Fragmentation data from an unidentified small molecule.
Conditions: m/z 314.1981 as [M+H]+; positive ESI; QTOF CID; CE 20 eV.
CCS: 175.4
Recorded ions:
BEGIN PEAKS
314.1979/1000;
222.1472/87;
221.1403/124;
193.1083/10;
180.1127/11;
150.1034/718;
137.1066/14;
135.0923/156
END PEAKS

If [M+H]+ is correct, the neutral compound is 314.1981 - 1.0073 = 313.1908 Da.
The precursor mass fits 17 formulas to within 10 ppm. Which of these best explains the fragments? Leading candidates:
C17H23N5O +1.8 ppm, 100%
C14H24FN5O2 -1.9 ppm, 100%
C14H27N5OS -9.0 ppm, 100%
Rather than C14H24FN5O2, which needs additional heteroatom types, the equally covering C17H23N5O is selected (+1.8 ppm, RDBE 9).
Taking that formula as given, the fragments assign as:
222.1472 C11H18N4O+, loss of C6H6N
221.1403 C11H17N4O+, loss of C6H7N
150.1034 C8H12N3+, loss of C9H12N2O
135.0923 C8H11N2+, loss of C9H13N3O
Proposed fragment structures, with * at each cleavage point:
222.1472 *N(CC)C1CCCN(c2cnn(C)c2)C1=O
221.1403 *N(CC)C1CCCN(c2cnn(C)c2)C1=O
135.0923 *N(CC)Cc1ccccn1
Spectrum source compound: CCN(Cc1ccccn1)C1CCCN(c2cnn(C)c2)C1=O, C17H23N5O.
